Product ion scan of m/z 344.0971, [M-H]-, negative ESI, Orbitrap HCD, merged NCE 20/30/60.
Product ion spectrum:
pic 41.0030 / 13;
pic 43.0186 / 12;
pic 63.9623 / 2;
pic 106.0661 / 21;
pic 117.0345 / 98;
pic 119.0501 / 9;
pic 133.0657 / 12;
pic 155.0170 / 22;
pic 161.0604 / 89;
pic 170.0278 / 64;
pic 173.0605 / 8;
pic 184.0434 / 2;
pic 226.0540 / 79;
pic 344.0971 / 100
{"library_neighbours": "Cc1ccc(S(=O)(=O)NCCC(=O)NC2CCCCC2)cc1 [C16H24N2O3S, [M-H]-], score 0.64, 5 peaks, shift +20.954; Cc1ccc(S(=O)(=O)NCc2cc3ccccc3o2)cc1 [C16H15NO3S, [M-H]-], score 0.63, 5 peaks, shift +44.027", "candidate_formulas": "C16H13F2N5O2 (+1.9 ppm), C18H19NO4S (+2.6 ppm), C16H22ClFNO2P (-4.9 ppm); 37 CHNOPSFCl formulas within 5 ppm", "formula": "C18H19NO4S", "groups": "alcohol; sulfonamide; benzene ring; furan", "smiles": "Cc1cccc(S(=O)(=O)NCCC(O)c2cc3ccccc3o2)c1"}
